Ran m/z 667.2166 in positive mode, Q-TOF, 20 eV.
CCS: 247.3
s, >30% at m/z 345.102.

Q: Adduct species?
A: [2M+Na]+
Q: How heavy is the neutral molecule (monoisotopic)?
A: 322.1129
Q: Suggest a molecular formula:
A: C16H16F2N2O3
